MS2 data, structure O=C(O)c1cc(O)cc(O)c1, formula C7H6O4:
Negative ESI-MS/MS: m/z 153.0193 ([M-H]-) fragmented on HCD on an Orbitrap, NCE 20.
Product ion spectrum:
65.039: 6 (C5H5-), 67.018: 4, 109.029: 100 (C6H5O2-), 153.019: 18 (C7H5O4-)
